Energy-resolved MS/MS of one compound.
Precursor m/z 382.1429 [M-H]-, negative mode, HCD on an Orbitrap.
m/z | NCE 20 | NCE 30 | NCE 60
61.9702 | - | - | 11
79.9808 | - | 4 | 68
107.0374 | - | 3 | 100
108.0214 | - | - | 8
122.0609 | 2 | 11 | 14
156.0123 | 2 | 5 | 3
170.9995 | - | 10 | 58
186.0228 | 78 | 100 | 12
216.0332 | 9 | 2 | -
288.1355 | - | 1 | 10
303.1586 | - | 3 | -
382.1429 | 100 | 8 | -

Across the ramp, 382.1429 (C17H24N3O5S-) is the base peak at the low end and 107.0374 (C6H5NO-) at the high end.
Can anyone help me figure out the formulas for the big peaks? 186.0228 C7H8NO3S-; 170.9995 C6H5NO3S-; 122.0609 C7H8NO-; 107.0374 C6H5NO-; 79.9808 H2NO2S-; 61.9702 NOS-
Neutral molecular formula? C17H25N3O5S
Elucidated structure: C=CCN1CCCC1CNC(=O)c1cc(S(N)(=O)=O)cc(OC)c1OC
Proposed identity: Veralipride
